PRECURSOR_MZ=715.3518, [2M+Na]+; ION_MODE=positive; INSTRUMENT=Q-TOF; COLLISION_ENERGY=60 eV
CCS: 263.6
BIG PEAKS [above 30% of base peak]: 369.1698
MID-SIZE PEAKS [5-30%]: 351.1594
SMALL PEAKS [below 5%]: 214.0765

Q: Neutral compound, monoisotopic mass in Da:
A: 346.1805
Q: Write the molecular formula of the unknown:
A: C18H23FN4O2
